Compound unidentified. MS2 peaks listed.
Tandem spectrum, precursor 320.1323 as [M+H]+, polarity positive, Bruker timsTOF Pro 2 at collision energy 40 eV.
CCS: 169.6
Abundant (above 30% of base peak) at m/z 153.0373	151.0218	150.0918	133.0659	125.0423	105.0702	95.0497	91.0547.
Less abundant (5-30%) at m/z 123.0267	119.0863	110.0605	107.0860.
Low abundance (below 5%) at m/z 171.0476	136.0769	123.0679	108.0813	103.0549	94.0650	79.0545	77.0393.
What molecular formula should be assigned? C17H21NO3S. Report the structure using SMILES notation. C#CCNC(=O)C1(S(=O)(=O)c2cc(C)ccc2C)CCCC1. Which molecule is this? 1-(2,5-dimethylbenzenesulfonyl)-N-(prop-2-yn-1-yl)cyclopentane-1-carboxamide.
